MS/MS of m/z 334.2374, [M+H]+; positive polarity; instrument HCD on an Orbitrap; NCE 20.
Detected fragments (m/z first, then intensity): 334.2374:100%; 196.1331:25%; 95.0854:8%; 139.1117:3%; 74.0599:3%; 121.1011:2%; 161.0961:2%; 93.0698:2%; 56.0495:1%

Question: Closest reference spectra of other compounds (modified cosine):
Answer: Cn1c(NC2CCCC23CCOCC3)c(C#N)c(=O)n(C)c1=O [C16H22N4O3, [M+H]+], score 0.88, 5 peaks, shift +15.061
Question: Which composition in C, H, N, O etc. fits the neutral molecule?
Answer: C20H31NO3
Question: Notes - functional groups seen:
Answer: alcohol; secondary amine; benzene ring
Question: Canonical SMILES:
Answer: Cc1cccc(C)c1OCC(O)CNC1CCCC12CCOCC2
